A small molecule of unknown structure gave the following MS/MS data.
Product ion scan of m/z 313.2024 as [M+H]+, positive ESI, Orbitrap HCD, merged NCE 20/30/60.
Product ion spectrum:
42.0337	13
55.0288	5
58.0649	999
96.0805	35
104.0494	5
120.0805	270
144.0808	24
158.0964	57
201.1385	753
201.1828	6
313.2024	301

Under [M+H]+, neutral M equals 313.2024 - 1.0073 = 312.1951 Da.
Exam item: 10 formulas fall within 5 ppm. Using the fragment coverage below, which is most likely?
C18H24N4O +0.4 ppm, 100%
C8H22F2N10O +1.6 ppm, 87%
C15H25FN4O2 -3.3 ppm, 61%
C13H24F4N4 +4.5 ppm, 49%
C16H29N2O2P -4.9 ppm, 61%
Top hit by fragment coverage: C18H24N4O [+0.4 ppm, RDBE 9]
Candidate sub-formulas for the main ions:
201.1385 C13H17N2+, loss of C5H8N2O
158.0964 C11H12N+, loss of C7H13N3O
120.0805 C8H10N+, loss of C10H15N3O
96.0805 C6H10N+, loss of C12H15N3O
58.0649 C3H8N+, loss of C15H17N3O
Answer: C18H24N4O, CC(C)c1noc(CN2CC3CN(c4ccccc4)CC3C2)n1
